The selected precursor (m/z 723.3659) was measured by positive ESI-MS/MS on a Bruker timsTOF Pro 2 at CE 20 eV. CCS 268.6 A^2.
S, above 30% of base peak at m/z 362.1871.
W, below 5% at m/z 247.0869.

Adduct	[2M+H]+
Formula	C22H23N3O2
Groups	amide, methoxy, benzene ring, piperidine, pyrazole
Smiles	COC1CCN(C(=O)c2cn(-c3ccccc3)nc2-c2ccccc2)CC1
